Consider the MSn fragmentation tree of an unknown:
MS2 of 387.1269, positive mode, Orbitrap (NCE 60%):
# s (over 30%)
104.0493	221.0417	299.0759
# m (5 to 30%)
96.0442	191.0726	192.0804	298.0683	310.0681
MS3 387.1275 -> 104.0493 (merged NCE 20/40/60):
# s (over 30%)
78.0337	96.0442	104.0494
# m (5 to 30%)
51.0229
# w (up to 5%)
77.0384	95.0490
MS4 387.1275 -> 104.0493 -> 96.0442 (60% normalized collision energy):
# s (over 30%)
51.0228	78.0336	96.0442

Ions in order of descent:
C22H19N4OS+ -(C15H13N3OS)-> C7H6N+
{"adduct": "[M+H]+", "formula": "C22H18N4OS", "class": "Aryl thioethers", "smiles": "c12cc(Sc3ccccc3C(=O)NC)ccc1c(C=Cc1ccccn1)n[nH]2", "name": "Axitinib"}
